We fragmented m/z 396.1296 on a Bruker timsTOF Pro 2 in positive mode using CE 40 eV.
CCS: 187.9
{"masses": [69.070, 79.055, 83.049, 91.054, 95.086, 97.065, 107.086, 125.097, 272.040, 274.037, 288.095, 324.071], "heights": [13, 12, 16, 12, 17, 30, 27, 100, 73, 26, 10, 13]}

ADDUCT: [M+H]+
FORMULA: C19H20ClF2N3O2
SMILES: CN(c1cnn(-c2ccc(F)cc2F)c(=O)c1Cl)C1C2CCOC2C1(C)C
